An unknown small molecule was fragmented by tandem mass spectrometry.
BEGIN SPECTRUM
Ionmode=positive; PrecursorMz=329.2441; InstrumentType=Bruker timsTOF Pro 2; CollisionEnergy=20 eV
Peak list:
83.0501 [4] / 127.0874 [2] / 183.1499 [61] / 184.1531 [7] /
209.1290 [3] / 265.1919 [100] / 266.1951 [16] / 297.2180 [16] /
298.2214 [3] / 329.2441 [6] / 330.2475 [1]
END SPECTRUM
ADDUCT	[M+H]+
FORMULA	C17H32N2O4
NAME	3-methoxy-1-[4-(3-methoxy-3-methylbutanoyl)-1,4-diazepan-1-yl]-3-methylbutan-1-one
SMILES	COC(C)(C)CC(=O)N1CCCN(C(=O)CC(C)(C)OC)CC1
